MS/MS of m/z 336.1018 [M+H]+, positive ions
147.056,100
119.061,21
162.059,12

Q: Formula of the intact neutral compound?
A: C15H17N3O4S
Q: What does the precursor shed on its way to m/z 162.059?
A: C9H6N2O2
Q: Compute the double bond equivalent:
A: 9
Q: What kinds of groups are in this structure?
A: amide; sulfone; benzene ring; pyrrolidine; imidazole
Q: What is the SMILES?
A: O=C(Cn1c(=O)[nH]c2ccccc21)N1CC2CCS(=O)(=O)C2C1
Q: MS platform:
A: Bruker timsTOF Pro 2
Q: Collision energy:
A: 40 eV
Q: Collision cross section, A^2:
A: 172.2
